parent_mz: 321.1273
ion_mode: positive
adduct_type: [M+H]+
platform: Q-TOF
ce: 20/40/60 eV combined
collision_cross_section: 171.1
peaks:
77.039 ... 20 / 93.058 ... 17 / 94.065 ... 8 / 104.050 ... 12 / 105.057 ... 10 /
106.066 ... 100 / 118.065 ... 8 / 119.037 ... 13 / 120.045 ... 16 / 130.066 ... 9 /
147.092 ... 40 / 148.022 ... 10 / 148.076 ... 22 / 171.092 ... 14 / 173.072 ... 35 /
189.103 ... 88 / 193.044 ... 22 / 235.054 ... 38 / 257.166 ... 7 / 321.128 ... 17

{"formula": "C16H20N2O3S", "smiles": "N#CCCN(C(=O)CS(=O)(=O)C1CCCC1)c1ccccc1"}
